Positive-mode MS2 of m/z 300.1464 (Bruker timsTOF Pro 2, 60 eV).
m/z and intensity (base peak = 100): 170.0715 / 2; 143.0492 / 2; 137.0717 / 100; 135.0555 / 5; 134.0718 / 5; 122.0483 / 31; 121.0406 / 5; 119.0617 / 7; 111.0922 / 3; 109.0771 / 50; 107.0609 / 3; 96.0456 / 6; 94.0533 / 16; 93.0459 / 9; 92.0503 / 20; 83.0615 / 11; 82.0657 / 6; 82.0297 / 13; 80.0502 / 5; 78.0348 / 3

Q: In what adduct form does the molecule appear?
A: [M+H]+
Q: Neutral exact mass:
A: 299.1382
Q: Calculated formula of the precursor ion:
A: C15H18N5O2+
Q: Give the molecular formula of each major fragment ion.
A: 137.0717 C7H9N2O+; 135.0555 C7H7N2O+; 119.0617 C7H7N2+; 109.0771 C6H9N2+; 94.0533 C5H6N2+; 93.0459 C5H5N2+; 92.0503 C6H6N+; 83.0615 C4H7N2+
Q: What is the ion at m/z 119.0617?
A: C7H7N2+
Q: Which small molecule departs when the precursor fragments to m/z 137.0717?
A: C8H9N3O
Q: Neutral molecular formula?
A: C15H17N5O2
Q: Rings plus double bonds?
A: 10
Q: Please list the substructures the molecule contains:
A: amide, furan, pyrazole
Q: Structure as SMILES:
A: CCc1nn(C)cc1C(=O)Nc1cn(C)nc1-c1ccco1
